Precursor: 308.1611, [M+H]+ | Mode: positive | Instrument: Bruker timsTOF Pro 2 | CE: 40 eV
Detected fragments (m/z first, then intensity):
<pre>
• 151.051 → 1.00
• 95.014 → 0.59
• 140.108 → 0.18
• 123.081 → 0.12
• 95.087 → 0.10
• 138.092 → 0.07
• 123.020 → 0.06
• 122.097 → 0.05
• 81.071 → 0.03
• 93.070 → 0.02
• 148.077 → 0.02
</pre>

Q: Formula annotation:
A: C15H21N3O4
Q: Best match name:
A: 3-[1-(1-ethyl-6-oxo-1,6-dihydropyridazine-3-carbonyl)piperidin-2-yl]propanoic acid
Q: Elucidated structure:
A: CCn1nc(C(=O)N2CCCCC2CCC(=O)O)ccc1=O
